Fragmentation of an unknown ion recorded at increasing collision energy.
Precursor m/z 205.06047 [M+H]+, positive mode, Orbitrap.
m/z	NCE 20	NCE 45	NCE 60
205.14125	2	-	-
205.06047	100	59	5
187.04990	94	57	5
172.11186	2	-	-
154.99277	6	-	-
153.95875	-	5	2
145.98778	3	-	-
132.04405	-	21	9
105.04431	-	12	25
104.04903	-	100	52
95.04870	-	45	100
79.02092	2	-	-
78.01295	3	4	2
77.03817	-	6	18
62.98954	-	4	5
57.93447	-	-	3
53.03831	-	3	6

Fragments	187.04990 C10H7N2O2+; 77.03817 C6H5+
Formula	C10H8N2O3
Smiles	O=C(O)c1nn(-c2ccccc2)cc1O
